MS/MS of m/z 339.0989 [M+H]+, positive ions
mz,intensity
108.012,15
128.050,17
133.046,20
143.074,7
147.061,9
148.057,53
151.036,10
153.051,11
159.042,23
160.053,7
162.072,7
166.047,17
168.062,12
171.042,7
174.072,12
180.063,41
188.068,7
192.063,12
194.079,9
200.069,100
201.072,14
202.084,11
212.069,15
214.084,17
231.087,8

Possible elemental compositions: C13H17F3N2O3S (+1.3 ppm), C19H18N2S2 (+1.4 ppm), C18H20ClFOS (+2.6 ppm); 95 CHNOPSFCl formulas within 10 ppm. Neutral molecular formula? C13H17F3N2O3S. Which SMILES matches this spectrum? CN(C)S(=O)(=O)N1CCOC(c2ccccc2C(F)(F)F)C1. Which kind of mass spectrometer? Bruker timsTOF Pro 2. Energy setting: 40 eV. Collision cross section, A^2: 165.9.
